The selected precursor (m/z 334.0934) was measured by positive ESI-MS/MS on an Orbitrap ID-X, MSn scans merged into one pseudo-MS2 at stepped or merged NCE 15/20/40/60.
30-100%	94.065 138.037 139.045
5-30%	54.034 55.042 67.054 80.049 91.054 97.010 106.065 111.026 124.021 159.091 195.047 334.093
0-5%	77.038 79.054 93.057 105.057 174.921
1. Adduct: [M+H-H2O]+
2. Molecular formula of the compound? C17H21NO3S2
3. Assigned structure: C(C)(O)(CNS(=O)(=O)c1ccc2c(c1)CCCC2)c1cccs1
